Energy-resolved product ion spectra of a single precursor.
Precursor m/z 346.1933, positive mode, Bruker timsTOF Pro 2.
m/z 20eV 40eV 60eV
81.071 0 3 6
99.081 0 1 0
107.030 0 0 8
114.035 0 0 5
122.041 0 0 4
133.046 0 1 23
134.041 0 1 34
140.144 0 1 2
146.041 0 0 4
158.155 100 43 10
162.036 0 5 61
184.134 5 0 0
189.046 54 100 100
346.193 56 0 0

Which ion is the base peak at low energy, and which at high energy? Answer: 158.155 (C9H20NO+) and 189.046 (C10H6FN2O+), respectively.
By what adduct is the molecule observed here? [M+H]+. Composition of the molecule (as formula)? C19H24FN3O2. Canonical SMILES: CCCN(CC1CCCCO1)C(=O)c1c[nH]nc1-c1ccccc1F.
